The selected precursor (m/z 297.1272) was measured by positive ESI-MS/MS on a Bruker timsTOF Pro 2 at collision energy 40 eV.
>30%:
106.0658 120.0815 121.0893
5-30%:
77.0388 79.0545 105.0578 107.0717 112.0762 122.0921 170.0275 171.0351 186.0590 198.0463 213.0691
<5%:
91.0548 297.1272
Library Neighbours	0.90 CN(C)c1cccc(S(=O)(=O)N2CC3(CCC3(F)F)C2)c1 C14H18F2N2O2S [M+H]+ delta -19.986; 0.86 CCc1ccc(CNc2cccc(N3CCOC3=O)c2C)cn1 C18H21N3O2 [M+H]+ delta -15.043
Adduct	[M+H]+
Neutral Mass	296.1195
Formula	C14H20N2O3S
Smiles	CN(C)c1cccc(S(=O)(=O)N2CC(O)(C3CC3)C2)c1
